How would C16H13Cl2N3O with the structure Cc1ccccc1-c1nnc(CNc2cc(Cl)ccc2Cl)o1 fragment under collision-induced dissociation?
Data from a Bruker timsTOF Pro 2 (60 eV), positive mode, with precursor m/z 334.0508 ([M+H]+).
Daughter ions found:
(75.023,6%) (91.055,35%) (102.035,16%) (111.000,50%) (119.050,36%) (125.003,5%) (138.011,18%) (139.019,19%) (145.969,10%) (173.988,100%)
Ion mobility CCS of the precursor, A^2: 174.3
